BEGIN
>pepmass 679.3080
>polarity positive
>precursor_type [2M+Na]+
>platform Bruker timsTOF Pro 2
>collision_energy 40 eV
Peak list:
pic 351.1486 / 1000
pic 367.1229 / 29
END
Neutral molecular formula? C19H21FN2O2
